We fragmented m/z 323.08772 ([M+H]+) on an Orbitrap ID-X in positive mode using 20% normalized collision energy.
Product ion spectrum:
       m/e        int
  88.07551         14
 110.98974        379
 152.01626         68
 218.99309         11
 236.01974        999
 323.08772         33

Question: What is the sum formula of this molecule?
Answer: C15H18N2O2S2
Question: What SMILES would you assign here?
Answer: O=C(NCC(c1cccs1)N1CCOCC1)c1cccs1
